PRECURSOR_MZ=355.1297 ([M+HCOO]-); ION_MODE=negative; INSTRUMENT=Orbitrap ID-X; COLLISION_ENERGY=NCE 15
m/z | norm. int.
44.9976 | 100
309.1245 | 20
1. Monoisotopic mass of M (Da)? 310.1317
2. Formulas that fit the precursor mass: C18H18N2O3 (-0.8 ppm), C14H22F3O2P (+1.8 ppm), C12H24Cl2N4O (-3.9 ppm); 21 CHNOPSFCl formulas within 5 ppm
3. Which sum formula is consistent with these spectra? C18H18N2O3
4. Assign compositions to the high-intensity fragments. 309.1245 C18H17N2O3-
5. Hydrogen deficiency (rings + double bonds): 11
6. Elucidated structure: Cc1noc(C)c1CC(=O)NCc1ccc(-c2ccoc2)cc1
